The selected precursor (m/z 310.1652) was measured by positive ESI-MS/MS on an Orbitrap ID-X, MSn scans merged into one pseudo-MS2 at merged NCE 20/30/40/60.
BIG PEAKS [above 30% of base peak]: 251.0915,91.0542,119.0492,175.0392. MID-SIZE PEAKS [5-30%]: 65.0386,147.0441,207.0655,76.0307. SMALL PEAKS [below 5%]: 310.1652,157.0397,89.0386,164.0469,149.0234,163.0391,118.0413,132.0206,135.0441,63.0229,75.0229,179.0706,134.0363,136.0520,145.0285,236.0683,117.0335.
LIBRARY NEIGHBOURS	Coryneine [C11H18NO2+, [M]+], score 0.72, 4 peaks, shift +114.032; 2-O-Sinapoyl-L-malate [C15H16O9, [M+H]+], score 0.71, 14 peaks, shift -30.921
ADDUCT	[M]+
FORMULA	C16H24NO5+
CLASS	Hydroxycinnamic acids and derivatives
NP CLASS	Shikimates and Phenylpropanoids / Phenylpropanoids (C6-C3)
NAME	sinapine iodide
SMILES	O=C(C=Cc1cc(OC)c(O)c(OC)c1)OCC[N+](C)(C)C
REPORTED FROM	Arabidopsis thaliana, Brassica napus, Isatis quadrialata and 5 more
